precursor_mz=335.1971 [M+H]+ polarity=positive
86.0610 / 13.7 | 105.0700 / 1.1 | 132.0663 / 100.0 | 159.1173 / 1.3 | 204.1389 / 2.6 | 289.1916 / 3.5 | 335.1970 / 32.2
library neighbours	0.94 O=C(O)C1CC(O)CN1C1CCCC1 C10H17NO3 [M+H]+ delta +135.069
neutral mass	334.1893
formula	C18H26N2O4
groups	carboxylic acid, urea, benzene ring, morpholine
smiles	CC(C)C(CNC(=O)N1CCOC(C(=O)O)C1)Cc1ccccc1
instrument	Bruker timsTOF Pro 2
collision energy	20 eV
ccs	177.1
